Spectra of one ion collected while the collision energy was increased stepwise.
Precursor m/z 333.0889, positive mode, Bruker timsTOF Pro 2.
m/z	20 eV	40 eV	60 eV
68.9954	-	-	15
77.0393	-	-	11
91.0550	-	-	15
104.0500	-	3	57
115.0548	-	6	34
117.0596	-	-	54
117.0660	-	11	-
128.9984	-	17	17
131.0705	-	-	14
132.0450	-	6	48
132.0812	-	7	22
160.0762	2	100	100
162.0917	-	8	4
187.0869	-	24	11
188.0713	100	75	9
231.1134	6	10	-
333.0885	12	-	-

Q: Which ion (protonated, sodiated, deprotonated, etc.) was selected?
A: [M+H]+
Q: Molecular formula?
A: C14H15F3N2O2S
Q: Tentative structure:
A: O=C(NCCSC(F)(F)F)c1cccc(N2CCCC2=O)c1
Q: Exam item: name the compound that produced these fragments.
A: 3-(2-oxopyrrolidin-1-yl)-N-{2-[(trifluoromethyl)sulfanyl]ethyl}benzamide
